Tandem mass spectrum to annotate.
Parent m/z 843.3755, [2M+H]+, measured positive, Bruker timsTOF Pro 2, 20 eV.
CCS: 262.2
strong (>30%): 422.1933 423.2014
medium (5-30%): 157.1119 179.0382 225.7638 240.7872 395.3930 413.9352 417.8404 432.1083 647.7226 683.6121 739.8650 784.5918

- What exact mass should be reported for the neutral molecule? 421.1838
- Formula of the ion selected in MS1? C38H45F6N14O2+
- Which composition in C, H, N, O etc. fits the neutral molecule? C19H22F3N7O
- Degree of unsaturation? 11
- Canonical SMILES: CN(C)c1ncc(CN2CCC(c3nc(-c4ccccn4)no3)(C(F)(F)F)C2)n1C
